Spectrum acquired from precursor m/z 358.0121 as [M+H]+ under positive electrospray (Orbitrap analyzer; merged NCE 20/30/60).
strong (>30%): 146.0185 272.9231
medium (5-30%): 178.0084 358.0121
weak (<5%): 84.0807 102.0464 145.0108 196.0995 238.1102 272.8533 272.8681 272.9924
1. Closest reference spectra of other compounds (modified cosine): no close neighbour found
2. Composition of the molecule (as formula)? C14H16INS
3. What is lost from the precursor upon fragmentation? C5H11N (piperidine) to 272.9231
4. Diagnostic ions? 84.0807 = tetrahydropyridinium (piperidine type)
5. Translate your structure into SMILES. Ic1ccc2scc(CN3CCCCC3)c2c1
